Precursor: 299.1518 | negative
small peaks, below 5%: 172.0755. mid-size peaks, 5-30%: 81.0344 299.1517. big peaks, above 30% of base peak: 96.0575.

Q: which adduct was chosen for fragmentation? [M-H]-
Formula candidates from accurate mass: C16H20N4O2 (+1.5 ppm), C8H24N6O4S (+3.7 ppm), C15H25ClN2O2 (-4.6 ppm), C14H19F3N4 (+9.6 ppm); 26 CHNOPSFCl formulas within 10 ppm
Proposed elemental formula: C16H20N4O2
Fragment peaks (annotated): 172.0755 C11H10NO-; 96.0575 C4H6N3-; 81.0344 C5H5O-
What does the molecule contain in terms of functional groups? urea, benzene ring, pyrazole
Q: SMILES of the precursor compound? Cn1cc(NC(=O)NCC2CCOC2c2ccccc2)cn1
Which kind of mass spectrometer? Bruker timsTOF Pro 2
Which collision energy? stepped 20/40 eV
CCS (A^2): 177.3
